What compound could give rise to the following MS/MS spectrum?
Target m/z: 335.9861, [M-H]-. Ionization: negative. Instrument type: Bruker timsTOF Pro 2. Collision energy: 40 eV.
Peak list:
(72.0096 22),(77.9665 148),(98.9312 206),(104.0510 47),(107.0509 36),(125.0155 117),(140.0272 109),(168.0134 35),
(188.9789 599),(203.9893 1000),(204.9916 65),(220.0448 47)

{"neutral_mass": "336.9942", "formula": "C12H13Cl2NO4S", "rdbe": "6", "smiles": "C=C(Cl)CC(NS(=O)(=O)c1ccc(C)cc1Cl)C(=O)O", "name": "4-chloro-2-(2-chloro-4-methylbenzenesulfonamido)pent-4-enoic acid"}
